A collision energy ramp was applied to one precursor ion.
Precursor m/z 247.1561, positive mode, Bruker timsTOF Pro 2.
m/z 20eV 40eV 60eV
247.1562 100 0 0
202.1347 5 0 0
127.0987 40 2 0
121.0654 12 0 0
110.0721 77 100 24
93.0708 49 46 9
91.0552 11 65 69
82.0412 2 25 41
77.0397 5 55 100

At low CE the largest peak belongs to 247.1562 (C13H19N4O+); by high CE, 77.0397 (C6H5+) is largest.
1. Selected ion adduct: [M+H-NH3]+
2. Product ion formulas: 127.0987 C5H11N4+, 121.0654 C8H9O+, 110.0721 C5H8N3+, 93.0708 C7H9+, 91.0552 C7H7+, 82.0412 C3H4N3+, 77.0397 C6H5+
3. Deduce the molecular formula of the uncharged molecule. C13H21N5O
4. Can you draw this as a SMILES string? CCn1ncc(CNC(=O)C2CC3CC(N)C3C2)n1
